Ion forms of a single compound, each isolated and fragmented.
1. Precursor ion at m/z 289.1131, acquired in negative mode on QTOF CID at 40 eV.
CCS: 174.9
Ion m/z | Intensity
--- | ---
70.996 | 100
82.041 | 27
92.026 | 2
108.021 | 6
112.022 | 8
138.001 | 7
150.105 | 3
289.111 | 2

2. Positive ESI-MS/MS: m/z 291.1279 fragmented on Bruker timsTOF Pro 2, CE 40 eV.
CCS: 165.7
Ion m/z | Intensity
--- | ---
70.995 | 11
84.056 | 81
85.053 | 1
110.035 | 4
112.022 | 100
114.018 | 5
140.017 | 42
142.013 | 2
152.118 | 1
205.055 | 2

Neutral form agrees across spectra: 290.1204 from 289.1131 as [M-H]-, 290.1206 from 291.1279 as [M+H]+.
Formula: C14H18N4OS
Exercise: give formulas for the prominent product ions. from the [M+H]+ precursor, 140.017 C6H6NOS+, 112.022 C5H6NS+, 110.035 C4H4N3O+, 84.056 C3H6N3+
Structure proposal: Cc1nc(CC(=O)Nc2ccnn2C2CCCC2)cs1
